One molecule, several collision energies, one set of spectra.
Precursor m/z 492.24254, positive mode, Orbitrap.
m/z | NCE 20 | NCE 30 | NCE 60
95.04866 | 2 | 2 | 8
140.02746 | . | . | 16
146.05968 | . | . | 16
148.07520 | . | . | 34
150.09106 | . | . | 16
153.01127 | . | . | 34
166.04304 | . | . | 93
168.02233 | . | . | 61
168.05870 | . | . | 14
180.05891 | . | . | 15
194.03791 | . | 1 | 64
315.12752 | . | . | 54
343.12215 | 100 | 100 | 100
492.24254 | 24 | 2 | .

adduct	[M+H]+
fragments	343.12215 C17H19N4O2S+; 315.12752 C16H19N4OS+; 194.03791 C8H8N3OS+; 180.05891 C8H10N3S+; 168.05870 C7H10N3S+; 168.02233 C6H6N3OS+; 166.04304 C7H8N3S+; 153.01127 C6H5N2OS+
formula	C27H33N5O2S
smiles	COc1ccccc1N1CCN(c2cc(SCC(=O)NC(C)CCc3ccccc3)ncn2)CC1
name	2-({6-[4-(2-METHOXYPHENYL)PIPERAZIN-1-YL]PYRIMIDIN-4-YL}SULFANYL)-N-(4-PHENYLBUTAN-2-YL)ACETAMIDE
